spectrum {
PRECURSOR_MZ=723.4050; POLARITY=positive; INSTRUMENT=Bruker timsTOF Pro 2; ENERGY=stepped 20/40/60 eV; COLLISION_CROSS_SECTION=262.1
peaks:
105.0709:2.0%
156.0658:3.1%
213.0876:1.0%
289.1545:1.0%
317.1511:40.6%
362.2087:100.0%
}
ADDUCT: [2M+H]+
FORMULA: C19H27N3O4
SMILES: Cc1ccc(CN2CC(C(=O)N(CCN(C)C)CC(=O)O)CC2=O)cc1
